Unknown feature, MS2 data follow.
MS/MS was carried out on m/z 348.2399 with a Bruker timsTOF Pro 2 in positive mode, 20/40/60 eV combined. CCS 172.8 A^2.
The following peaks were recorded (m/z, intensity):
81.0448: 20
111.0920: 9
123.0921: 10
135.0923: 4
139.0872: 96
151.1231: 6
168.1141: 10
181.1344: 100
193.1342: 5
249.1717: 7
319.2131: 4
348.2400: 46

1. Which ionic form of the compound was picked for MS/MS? [M+H]+
2. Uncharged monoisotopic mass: 347.2321
3. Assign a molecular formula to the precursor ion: C18H30N5O2+
4. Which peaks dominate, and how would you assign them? 181.1344 C10H17N2O+; 168.1141 C8H14N3O+; 139.0872 C7H11N2O+; 123.0921 C7H11N2+; 81.0448 C4H5N2+
5. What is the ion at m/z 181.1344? C10H17N2O+
6. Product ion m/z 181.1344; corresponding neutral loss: C8H13N3O
7. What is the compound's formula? C18H29N5O2
8. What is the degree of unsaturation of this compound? 7
9. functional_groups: methoxy, secondary amine, pyrazole
10. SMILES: O(C)CCn1cc(CNCC2CCOC2c2c(C)nn(C)c2C)cn1
